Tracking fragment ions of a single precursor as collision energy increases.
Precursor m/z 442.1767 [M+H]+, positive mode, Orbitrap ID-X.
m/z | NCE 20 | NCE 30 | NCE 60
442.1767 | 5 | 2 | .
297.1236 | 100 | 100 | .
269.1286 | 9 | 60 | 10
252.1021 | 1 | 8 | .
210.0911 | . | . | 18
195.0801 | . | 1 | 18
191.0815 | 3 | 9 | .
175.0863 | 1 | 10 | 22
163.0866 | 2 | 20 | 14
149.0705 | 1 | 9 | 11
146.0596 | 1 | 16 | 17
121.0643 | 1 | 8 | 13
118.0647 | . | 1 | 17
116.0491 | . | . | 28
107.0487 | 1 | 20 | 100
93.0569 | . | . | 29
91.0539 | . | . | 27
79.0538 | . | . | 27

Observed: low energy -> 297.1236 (C17H17N2O3+) base peak; high energy -> 107.0487 (C7H7O+) base peak.
Write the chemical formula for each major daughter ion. 297.1236 C17H17N2O3+, 269.1286 C16H17N2O2+, 175.0863 C10H11N2O+, 163.0866 C9H11N2O+, 149.0705 C8H9N2O+, 146.0596 C9H8NO+, 121.0643 C8H9O+, 118.0647 C8H8N+. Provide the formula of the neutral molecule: C26H23N3O4. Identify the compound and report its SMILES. COc1ccc(C=NNC(=O)COc2ccccc2)cc1COc1cccc2cccnc12.
